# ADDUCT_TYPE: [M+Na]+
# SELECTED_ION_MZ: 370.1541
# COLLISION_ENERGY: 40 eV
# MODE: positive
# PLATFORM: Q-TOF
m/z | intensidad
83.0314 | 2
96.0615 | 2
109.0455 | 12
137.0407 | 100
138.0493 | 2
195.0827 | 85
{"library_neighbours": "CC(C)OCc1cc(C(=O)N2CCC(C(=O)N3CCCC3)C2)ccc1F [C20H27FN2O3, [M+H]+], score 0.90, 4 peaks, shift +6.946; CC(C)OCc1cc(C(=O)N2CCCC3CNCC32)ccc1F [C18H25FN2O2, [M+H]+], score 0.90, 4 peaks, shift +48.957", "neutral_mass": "347.1645", "formula": "C18H22FN3O3", "precursor_ion": "C18H22FN3NaO3+", "smiles": "Cc1nc(C2CCCN2C(=O)c2ccc(F)c(COC(C)C)c2)no1"}
